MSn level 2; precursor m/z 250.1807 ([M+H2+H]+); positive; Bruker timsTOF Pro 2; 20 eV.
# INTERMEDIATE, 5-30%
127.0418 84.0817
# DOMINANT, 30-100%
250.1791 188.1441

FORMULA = C15H21NO2
GROUPS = carboxylic acid, tertiary amine, benzene ring, pyrrolidine
SMILES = c1cccc(CC2CCCN2CCCC(=O)O)c1
NAME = 4-(2-benzylpyrrolidin-1-yl)butanoic acid
